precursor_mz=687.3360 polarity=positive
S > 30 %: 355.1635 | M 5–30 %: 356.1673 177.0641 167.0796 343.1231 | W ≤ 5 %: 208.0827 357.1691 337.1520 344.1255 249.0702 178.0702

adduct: [2M+Na]+
formula: C18H24N2O4
name: (2S,4S)-4-methoxy-1-[2-(5,6,7,8-tetrahydronaphthalen-2-yloxy)acetyl]pyrrolidine-2-carboxamide
smiles: COC1CC(C(N)=O)N(C(=O)COc2ccc3c(c2)CCCC3)C1
instrument: Bruker timsTOF Pro 2
collision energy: 60 eV
ccs: 258.1
